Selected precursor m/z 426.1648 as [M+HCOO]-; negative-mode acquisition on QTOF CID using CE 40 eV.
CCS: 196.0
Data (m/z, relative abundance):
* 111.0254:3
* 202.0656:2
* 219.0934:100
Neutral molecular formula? C19H22F3N3O2
Assign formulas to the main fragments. 219.0934 C12H12FN2O-
What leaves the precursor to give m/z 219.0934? C8H11F2NO3
Resolved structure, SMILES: O=C(NCC1CCCC1(F)F)N1CCC(c2noc3cc(F)ccc23)CC1
